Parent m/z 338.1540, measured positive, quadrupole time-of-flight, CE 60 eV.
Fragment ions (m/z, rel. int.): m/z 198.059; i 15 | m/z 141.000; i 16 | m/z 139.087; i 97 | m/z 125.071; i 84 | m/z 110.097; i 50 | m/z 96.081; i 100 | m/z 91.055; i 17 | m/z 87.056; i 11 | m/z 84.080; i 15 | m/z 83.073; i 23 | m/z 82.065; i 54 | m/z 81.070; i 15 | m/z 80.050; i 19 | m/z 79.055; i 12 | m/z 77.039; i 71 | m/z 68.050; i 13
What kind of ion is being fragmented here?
[M+H]+
Which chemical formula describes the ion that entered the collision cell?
C16H24N3O3S+
How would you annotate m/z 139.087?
C7H11N2O+
What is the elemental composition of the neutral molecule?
C16H23N3O3S
Substructure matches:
tertiary amine, urea, benzene ring, piperidine
Propose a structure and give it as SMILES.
O=C1NCCN1C1CCN(CCS(=O)(=O)c2ccccc2)CC1
Name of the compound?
1-{1-[2-(benzenesulfonyl)ethyl]piperidin-4-yl}imidazolidin-2-one
